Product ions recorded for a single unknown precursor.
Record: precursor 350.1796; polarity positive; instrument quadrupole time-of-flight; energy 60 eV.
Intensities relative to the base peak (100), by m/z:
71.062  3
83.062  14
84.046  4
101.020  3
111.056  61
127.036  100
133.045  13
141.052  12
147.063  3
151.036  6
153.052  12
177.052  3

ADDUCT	[M+H]+
NEUTRAL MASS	349.1714
PRECURSOR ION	C17H22F2N5O+
FRAGMENTS	141.052 C8H7F2+; 133.045 C9H6F+; 127.036 C7H5F2+
FORMULA	C17H21F2N5O
RDBE	9
GROUPS	amide; primary amine; benzene ring; pyrrolidine; aryl fluoride
SMILES	CC1(Cc2ccc(F)c(F)c2)CCCN1C(=O)c1cn(CCN)nn1
